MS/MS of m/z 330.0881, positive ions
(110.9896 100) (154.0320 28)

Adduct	[M+H]+
Formula	C14H14F3N3OS
Groups	amide, thiophene, pyrazole, trifluoromethyl
Smiles	O=C(NCCn1nc(C(F)(F)F)cc1C1CC1)c1ccsc1
Instrument	Orbitrap ID-X
Collision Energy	NCE 60%
